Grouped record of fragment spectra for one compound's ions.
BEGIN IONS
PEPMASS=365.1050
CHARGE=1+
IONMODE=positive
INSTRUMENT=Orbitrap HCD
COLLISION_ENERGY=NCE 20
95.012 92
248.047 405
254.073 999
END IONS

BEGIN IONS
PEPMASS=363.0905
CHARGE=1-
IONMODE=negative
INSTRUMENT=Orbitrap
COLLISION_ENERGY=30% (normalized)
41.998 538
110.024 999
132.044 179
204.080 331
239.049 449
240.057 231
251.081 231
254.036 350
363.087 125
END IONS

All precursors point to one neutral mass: 364.0977 from 365.1050 as [M+H]+, 364.0978 from 363.0905 as [M-H]-.
formula: C21H17ClN2O2
fragments: from the [M-H]- precursor, 41.998 CNO-
smiles: O=C(NCC(c1ccccc1Cl)c1c[nH]c2ccccc12)c1ccco1
